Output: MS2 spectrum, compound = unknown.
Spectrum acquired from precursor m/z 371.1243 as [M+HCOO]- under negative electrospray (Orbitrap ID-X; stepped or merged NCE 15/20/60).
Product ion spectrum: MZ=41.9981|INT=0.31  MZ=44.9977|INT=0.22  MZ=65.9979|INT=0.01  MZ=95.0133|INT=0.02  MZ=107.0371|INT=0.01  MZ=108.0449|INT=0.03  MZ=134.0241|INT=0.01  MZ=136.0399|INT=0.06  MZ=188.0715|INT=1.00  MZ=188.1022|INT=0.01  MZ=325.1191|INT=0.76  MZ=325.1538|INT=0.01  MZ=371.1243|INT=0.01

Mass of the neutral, [M+HCOO]- basis: 371.1243 - 44.9982 = 326.1261 Da
5 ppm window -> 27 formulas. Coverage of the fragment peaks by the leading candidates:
C13H19ClN6O2 +0.9 ppm, 99%
C12H19N6O3P +1.4 ppm, 99%
C18H18N2O4 -1.7 ppm, 99%
C19H19FN2S +2.5 ppm, 99%
Parsimony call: C18H18N2O4 (-1.7 ppm, RDBE 11) beats C13H19ClN6O2, which covers the fragments equally but needs more heteroatom kinds.
Fragment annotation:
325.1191 C18H17N2O4-, loss of formic acid from the adduct (CH2O2)
188.0715 C11H10NO2-, loss of C8H9NO4
136.0399 C7H6NO2-, loss of C12H13NO4
44.9977 CHO2-, loss of C18H18N2O4
41.9981 CNO-, loss of C18H19NO5; cyanate
Fragment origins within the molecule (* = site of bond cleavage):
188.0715 *C(=O)NCC1(O)CCc2ccccc21
136.0399 *Nc1ccc2c(c1)OCO2
We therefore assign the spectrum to c12cc(NC(=O)NCC3(O)CCc4ccccc43)ccc1OCO2, a compound of formula C18H18N2O4.
